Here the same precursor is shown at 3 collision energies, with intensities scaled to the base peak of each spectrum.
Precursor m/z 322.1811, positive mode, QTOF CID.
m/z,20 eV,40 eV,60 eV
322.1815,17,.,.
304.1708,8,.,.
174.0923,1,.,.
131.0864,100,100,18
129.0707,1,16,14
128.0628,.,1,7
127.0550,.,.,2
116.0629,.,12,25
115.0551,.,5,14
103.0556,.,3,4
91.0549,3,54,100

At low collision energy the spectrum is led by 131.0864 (C10H11+); at high energy, 91.0549 (C7H7+) takes over.
Question: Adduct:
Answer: [M+H]+
Question: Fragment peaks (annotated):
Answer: 131.0864 C10H11+; 129.0707 C10H9+; 116.0629 C9H8+; 115.0551 C9H7+; 91.0549 C7H7+
Question: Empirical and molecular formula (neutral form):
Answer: C21H23NO2
Question: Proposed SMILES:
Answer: O=C(NC1CC(c2ccccc2)C1)C1(O)CCc2ccccc2C1
